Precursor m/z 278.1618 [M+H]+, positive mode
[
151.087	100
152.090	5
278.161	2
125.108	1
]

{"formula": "C13H19N5O2", "smiles": "Cc1nc(C(C)NC(=O)c2c[nH]nc2C(C)(C)C)no1", "name": "3-tert-butyl-N-[1-(5-methyl-1,2,4-oxadiazol-3-yl)ethyl]-1H-pyrazole-4-carboxamide", "instrument": "Bruker timsTOF Pro 2", "collision_energy": "20 eV", "ccs": "253.9"}
